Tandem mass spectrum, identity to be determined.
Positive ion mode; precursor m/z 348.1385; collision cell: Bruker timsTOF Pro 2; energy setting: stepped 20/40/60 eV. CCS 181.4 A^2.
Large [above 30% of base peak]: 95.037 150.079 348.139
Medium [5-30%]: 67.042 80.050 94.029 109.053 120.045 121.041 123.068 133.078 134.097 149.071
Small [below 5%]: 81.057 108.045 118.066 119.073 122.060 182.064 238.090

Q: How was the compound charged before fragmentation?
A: [M+H]+
Q: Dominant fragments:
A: 150.079 C8H10N2O+, 149.071 C8H9N2O+, 121.041 C6H5N2O+, 109.053 C6H7NO+, 95.037 C5H5NO+
Q: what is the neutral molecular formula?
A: C17H21N3O3S
Q: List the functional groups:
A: aniline nitrogen; sulfonamide; benzene ring; pyridine
Q: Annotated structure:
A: c1ccnc2c1N(S(=O)(=O)c1ccc(C)c(N(C)C)c1)CC(C)O2
